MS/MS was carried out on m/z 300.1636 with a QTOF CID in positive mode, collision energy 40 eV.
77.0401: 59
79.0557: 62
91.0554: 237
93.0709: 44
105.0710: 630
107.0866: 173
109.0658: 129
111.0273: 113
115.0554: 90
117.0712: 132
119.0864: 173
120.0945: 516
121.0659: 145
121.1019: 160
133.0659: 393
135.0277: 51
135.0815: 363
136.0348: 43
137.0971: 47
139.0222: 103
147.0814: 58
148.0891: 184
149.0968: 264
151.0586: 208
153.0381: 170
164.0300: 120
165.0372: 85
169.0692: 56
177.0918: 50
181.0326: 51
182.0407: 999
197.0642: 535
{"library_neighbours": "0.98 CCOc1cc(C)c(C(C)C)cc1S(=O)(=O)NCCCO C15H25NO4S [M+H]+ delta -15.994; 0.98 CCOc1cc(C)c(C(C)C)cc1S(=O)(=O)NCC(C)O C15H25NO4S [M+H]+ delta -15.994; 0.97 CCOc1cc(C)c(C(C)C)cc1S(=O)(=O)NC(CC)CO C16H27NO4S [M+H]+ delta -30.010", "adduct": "[M+H]+", "formula": "C15H25NO3S", "diagnostic_ions": "91.0554 = benzyl/tropylium", "groups": "sulfonamide, benzene ring", "smiles": "CCOc1cc(C)c(C(C)C)cc1S(=O)(=O)NC(C)C"}
